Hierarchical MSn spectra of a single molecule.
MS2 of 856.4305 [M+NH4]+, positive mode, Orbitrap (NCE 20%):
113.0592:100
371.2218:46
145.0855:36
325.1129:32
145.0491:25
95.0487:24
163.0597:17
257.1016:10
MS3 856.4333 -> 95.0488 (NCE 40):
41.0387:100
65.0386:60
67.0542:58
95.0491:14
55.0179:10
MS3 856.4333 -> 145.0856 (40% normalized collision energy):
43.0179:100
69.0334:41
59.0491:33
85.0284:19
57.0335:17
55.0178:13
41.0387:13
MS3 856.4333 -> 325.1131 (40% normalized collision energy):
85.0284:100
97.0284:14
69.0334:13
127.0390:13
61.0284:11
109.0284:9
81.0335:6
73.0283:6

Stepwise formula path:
C42H66NO17+ -(C36H59NO16)-> C6H7O+
C42H66NO17+ -(C35H53NO14)-> C7H13O3+
C42H66NO17+ -(C30H45NO7)-> C12H21O10+
Give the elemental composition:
C42H62O17
Which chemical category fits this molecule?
Organooxygen compounds / Carbohydrates and carbohydrate conjugates
Which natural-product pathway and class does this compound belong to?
Terpenoids; Steroids
Resolved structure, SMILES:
COC1CC(OC2CCC3(C)C(CCC45OC46CC=C(C4=CC(=O)OC4)C6(C)CCC35)C2)OC(C)C1OC1OC(COC2OC(CO)C(O)C(O)C2O)C(O)C(O)C1O
Identified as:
Dehydroadynerigenin beta-neritrioside
